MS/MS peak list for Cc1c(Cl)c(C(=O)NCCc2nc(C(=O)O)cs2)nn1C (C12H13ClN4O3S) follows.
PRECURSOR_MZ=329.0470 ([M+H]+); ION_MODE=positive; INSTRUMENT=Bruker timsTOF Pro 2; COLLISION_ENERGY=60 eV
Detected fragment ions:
82.9962,0.02(C4H3S+) 84.9752,0.04 87.9960,0.08 110.0065,0.41(C5H4NS+) 112.0221,0.05(C5H6NS+) 138.0015,1.00(C6H4NOS+) 156.0114,0.02(C6H6NO2S+) 157.0169,0.97(C6H6ClN2O+)
Collision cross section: 171.9
